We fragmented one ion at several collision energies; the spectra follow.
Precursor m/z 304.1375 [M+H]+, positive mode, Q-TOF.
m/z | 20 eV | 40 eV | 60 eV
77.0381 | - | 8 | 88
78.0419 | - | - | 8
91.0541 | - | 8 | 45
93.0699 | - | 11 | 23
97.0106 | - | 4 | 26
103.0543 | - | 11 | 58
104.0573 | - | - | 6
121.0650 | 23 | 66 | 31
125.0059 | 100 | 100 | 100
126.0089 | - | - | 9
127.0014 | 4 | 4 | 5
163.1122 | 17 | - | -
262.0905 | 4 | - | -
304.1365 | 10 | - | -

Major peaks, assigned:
163.1122 C11H15O+, 125.0059 C6H5OS+, 121.0650 C8H9O+, 103.0543 C8H7+, 97.0106 C5H5S+, 93.0699 C7H9+, 91.0541 C7H7+, 77.0381 C6H5+
What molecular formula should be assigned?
C17H21NO2S
Compound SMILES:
Cc1ccc(C(=O)NCCc2ccc(OC(C)C)cc2)s1
Chemical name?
5-methyl-N-{2-[4-(propan-2-yloxy)phenyl]ethyl}thiophene-2-carboxamide
